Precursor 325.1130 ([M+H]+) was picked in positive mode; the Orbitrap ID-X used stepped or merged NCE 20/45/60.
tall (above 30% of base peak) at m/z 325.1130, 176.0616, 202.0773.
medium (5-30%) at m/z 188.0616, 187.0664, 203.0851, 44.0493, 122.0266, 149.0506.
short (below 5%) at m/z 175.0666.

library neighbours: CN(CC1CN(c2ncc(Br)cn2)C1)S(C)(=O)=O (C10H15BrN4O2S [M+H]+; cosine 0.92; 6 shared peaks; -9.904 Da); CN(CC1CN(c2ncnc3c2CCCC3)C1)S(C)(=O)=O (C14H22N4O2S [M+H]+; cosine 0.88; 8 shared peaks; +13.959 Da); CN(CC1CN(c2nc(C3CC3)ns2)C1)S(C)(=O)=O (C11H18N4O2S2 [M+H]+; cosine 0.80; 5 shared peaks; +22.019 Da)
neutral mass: 324.1056
formula: C14H17FN4O2S
fragments: 202.0773 C11H9FN3+, 188.0616 C10H7FN3+, 176.0616 C9H7FN3+
groups: sulfonamide; benzene ring; pyrimidine; aryl fluoride
smiles: CN(CC1CN(c2ncnc3cc(F)ccc23)C1)S(C)(=O)=O
